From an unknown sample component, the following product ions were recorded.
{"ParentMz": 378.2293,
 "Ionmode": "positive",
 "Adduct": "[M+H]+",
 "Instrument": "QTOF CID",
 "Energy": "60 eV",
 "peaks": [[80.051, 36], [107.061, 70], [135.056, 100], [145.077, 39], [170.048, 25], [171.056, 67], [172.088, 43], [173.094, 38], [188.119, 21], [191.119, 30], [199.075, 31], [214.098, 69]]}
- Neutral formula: C22H27N5O
- Can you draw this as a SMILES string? CC(C)Cn1ncc(C(=O)Nc2ccc3nc(N(C)C)ccc3c2)c1C1CC1
